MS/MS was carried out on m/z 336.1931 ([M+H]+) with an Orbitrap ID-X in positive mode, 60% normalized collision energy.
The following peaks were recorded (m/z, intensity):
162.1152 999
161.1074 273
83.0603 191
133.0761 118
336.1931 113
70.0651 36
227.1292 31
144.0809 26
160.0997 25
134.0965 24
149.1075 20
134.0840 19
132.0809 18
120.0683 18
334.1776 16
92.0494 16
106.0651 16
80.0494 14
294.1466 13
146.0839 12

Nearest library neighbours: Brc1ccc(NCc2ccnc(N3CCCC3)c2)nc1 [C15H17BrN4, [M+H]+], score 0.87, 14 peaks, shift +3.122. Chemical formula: C18H21N7. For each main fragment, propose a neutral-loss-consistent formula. 162.1152 C10H14N2+; 161.1074 C10H13N2+; 133.0761 C8H9N2+; 83.0603 C4H7N2+; 70.0651 C4H8N+. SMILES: C1CCCN1c1cc(CNc2cc(-n3ccnc3C)ncn2)ccn1.
